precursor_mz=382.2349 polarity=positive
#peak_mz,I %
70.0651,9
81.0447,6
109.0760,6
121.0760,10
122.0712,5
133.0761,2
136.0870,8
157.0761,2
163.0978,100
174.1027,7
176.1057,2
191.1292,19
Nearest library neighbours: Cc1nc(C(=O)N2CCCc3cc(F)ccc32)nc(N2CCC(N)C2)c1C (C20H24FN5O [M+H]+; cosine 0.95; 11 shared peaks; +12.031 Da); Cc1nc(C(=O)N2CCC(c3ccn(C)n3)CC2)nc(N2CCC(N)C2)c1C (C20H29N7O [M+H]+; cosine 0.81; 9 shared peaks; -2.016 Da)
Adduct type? [M+H]+
Chemical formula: C20H27N7O
Identify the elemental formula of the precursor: C20H28N7O+
Resolved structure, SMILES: Cc1nc(C(=O)N2CCn3nc(C4CC4)cc3C2)nc(N2CCC(N)C2)c1C
Which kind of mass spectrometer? Orbitrap ID-X
Energy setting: 60% (normalized)
